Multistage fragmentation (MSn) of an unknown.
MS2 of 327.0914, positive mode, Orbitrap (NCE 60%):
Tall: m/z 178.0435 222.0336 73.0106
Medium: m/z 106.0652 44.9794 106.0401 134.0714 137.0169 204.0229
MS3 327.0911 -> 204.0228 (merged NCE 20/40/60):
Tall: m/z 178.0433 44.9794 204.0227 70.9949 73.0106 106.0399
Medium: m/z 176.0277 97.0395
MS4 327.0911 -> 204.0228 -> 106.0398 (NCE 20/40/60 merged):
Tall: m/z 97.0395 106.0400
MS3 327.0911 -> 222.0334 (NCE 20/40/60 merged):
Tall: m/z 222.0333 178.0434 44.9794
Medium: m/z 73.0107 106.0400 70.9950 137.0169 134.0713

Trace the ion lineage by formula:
C16H15N4O2S+ -(C7H9NO)-> C9H6N3OS+
C16H15N4O2S+ -(C7H7N)-> C9H8N3O2S+
{"adduct": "[M+H]+", "formula": "C16H14N4O2S", "smiles": "Cc1nc(-c2ncccn2)sc1C(=O)OC(C)c1ccncc1"}
